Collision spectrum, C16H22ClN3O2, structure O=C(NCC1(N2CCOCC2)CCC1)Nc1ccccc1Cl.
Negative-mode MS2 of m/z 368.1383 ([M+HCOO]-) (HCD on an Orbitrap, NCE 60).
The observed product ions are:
126.0108:100 90.0341:5 44.9976:33
